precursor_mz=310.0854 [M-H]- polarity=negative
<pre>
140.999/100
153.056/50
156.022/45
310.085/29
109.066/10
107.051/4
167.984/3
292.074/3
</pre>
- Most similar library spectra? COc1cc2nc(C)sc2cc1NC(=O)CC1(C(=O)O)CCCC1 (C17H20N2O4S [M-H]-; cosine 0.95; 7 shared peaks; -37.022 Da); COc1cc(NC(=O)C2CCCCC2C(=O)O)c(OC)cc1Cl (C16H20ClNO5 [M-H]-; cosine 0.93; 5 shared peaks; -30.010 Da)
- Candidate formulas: C15H18ClNO4 (+0.8 ppm), C17H9N7 (+2.4 ppm), C9H13N9O2S (+4.5 ppm), C16H19ClFNS (+5.1 ppm); 50 CHNOPSFCl formulas within 10 ppm
- Identify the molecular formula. C15H18ClNO4
- Note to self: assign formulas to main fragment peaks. 156.022 C7H7ClNO-, 153.056 C8H9O3-, 109.066 C7H9O-
- What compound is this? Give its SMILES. COc1ccc(Cl)cc1NC(=O)CC1(C(=O)O)CCCC1
- MS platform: Bruker timsTOF Pro 2
- CE: stepped 20/40/60 eV
- CCS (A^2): 170.8
